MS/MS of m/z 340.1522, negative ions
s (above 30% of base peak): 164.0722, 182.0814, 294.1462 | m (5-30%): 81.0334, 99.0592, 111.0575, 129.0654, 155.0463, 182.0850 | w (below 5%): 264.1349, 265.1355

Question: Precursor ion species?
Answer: [M+HCOO]-
Question: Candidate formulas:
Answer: C14H21N3O4 (+2.7 ppm), C13H26ClNO4 (-3.5 ppm), C8H22N7O3P (+6.2 ppm); 20 CHNOPSFCl formulas within 10 ppm
Question: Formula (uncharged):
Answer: C14H21N3O4
Question: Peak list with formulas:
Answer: 294.1462 C14H20N3O4-; 164.0722 C9H10NO2-; 129.0654 C5H9N2O2-
Question: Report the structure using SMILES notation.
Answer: CCc1noc(CC)c1CC(=O)N1CCOCC1C(N)=O
Question: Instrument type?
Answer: Bruker timsTOF Pro 2
Question: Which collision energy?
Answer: 20/40/60 eV combined
Question: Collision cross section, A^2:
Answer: 177.1
